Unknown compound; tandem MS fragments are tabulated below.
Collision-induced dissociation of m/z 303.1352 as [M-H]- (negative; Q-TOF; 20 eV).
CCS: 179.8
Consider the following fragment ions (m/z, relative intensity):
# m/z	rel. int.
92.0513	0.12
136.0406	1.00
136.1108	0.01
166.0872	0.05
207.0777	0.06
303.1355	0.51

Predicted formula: C16H20N2O4
Deduced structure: CC(NC(=O)C1CCCC1)C(=O)Nc1ccc(C(=O)O)cc1
